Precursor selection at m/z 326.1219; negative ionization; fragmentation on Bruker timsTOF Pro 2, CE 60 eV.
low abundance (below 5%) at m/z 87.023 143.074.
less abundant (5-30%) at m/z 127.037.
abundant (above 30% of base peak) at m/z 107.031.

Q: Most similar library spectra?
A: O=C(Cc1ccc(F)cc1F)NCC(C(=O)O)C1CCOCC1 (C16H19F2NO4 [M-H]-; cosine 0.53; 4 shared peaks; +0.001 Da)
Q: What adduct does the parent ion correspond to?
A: [M-H]-
Q: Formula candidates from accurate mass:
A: C16H19F2NO4 (+2.9 ppm), C10H20F2N5O3P (+6.1 ppm), C16H23Cl2N3 (+6.9 ppm), C7H18F5N7S (+8.3 ppm), C22H17NO2 (+9.9 ppm); 46 CHNOPSFCl formulas within 10 ppm
Q: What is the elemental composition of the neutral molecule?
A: C16H19F2NO4
Q: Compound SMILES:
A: Cc1cc(F)c(C(=O)NCC(C(=O)O)C2CCOCC2)c(F)c1
Q: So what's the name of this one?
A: 3-[(2,6-difluoro-4-methylphenyl)formamido]-2-(oxan-4-yl)propanoic acid
